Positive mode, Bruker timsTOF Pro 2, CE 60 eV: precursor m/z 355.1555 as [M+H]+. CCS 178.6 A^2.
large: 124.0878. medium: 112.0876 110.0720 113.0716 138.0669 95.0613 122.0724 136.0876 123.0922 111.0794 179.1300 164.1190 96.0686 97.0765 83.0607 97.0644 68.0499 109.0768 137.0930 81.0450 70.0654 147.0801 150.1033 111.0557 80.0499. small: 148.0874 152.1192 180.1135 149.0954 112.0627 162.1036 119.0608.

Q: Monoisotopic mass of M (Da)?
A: 354.1474
Q: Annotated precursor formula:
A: C14H23N6O3S+
Q: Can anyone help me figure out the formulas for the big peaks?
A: 138.0669 C6H8N3O+; 124.0878 C6H10N3+; 113.0716 C5H9N2O+; 112.0876 C5H10N3+; 110.0720 C5H8N3+
Q: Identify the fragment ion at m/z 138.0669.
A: C6H8N3O+
Q: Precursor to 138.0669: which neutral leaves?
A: C8H15N3O2S
Q: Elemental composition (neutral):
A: C14H22N6O3S
Q: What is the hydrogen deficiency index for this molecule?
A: 7
Q: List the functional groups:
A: lactam; nitrile; sulfonamide; pyrazole
Q: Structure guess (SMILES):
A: Cc1cc(N2CCCC(NS(=O)(=O)N(C)CCC#N)C2=O)n(C)n1
